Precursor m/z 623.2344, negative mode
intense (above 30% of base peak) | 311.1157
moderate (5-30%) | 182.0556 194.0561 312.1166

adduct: [2M-H]-
formula: C16H16N4O3
fragments: 311.1157 C16H15N4O3-, 194.0561 C8H8N3O3-, 182.0556 C7H8N3O3-
smiles: COC(=O)C(Cc1c[nH]c2ccccc12)NC(=O)c1cc[nH]n1
instrument: Bruker timsTOF Pro 2
collision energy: 20 eV
ccs: 231.4
